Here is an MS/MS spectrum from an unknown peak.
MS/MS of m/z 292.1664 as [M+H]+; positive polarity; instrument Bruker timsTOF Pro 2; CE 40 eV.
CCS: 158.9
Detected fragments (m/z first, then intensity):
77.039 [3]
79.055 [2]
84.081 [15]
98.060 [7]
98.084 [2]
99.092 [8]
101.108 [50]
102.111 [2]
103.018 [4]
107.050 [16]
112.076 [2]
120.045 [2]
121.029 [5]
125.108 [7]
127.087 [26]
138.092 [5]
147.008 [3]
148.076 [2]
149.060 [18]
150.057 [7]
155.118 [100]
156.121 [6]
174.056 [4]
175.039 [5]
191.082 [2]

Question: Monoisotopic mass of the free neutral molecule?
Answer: 291.1583
Question: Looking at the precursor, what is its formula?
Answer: C15H22N3O3+
Question: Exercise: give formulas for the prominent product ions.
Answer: 155.118 C8H15N2O+; 150.057 C8H8NO2+; 149.060 C9H9O2+; 127.087 C6H11N2O+; 107.050 C7H7O+; 101.108 C5H13N2+; 99.092 C5H11N2+; 84.081 C5H10N+
Question: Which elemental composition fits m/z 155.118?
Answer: C8H15N2O+
Question: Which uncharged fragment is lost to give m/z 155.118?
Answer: C7H7NO2
Question: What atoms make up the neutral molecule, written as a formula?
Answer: C15H21N3O3
Question: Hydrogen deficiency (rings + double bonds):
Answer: 7
Question: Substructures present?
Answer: amide; secondary amine; benzene ring; piperazine
Question: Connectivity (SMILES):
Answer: CC1CN(C(=O)CCOc2ccc(C(N)=O)cc2)CCN1
Question: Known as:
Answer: 4-[3-(3-methylpiperazin-1-yl)-3-oxopropoxy]benzamide
